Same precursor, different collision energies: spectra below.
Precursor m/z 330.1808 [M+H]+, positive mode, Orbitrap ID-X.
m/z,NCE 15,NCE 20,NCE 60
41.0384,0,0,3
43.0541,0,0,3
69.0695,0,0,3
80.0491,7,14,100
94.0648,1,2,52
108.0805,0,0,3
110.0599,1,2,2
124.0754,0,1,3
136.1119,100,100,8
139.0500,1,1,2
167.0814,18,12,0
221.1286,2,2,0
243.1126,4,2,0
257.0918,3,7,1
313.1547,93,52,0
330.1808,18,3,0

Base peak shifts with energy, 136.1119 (C9H14N+) first, then 80.0491 (C5H6N+) at the top of the ramp.
FRAGMENTS: 313.1547 C18H21N2O3+, 167.0814 C8H11N2O2+, 136.1119 C9H14N+, 94.0648 C6H8N+, 80.0491 C5H6N+
FORMULA: C18H23N3O3
SMILES: COc1ccc(C(N)=O)cc1NC(=O)C(CC(C)C)n1cccc1
